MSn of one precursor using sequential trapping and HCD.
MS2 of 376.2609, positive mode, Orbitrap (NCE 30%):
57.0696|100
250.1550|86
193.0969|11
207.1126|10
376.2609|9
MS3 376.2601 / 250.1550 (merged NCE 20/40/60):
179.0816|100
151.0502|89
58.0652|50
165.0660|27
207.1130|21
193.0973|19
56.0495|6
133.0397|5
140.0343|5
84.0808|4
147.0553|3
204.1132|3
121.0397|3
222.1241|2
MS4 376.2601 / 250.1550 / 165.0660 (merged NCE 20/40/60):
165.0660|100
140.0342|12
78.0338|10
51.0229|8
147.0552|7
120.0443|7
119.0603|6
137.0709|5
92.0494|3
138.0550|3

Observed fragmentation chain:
C21H34N3O3+, minus C8H14O gives C13H20N3O2+, minus C5H11N gives C8H9N2O2+
ADDUCT	[M+H]+
FORMULA	C21H33N3O3
SMILES	CCOC(=O)c1ccc(N2CCCN(C(=O)C(C)C(CC)CC)CC2)nc1
